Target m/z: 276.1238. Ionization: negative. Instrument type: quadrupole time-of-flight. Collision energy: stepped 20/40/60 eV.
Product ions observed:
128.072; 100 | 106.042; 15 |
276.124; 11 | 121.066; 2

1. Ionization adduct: [M-H]-
2. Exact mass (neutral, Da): 277.1314
3. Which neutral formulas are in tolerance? C15H19NO4 (-1.2 ppm), C8H19N7O2S (-3.7 ppm), C13H18F3NO2 (+7.6 ppm), C11H15N7O2 (+8.5 ppm); 15 CHNOPSFCl formulas within 10 ppm
4. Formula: C15H19NO4
5. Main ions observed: 128.072 C6H10NO2-; 106.042 C7H6O-
6. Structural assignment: COc1ccccc1CC(=O)N1CCC(C)(C(=O)O)C1
